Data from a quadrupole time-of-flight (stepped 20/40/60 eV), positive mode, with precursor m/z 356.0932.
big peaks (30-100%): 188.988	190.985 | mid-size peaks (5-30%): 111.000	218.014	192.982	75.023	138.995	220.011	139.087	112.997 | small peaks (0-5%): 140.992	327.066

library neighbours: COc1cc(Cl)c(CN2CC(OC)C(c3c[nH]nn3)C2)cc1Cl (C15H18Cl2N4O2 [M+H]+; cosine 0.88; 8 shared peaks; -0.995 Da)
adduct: [M+H]+
candidate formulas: C15H10F5N5 (+0.8 ppm), C16H19Cl2N3O2 (+1.4 ppm), C13H20Cl2F5N (-9.5 ppm); 111 CHNOPSFCl formulas within 10 ppm
formula: C16H19Cl2N3O2
rdbe: 8
groups: methoxy, secondary amine, benzene ring, pyrazole, aryl chloride
smiles: C1(CNCc2cc(Cl)c(OC)cc2Cl)CCOC1c1cn[nH]c1
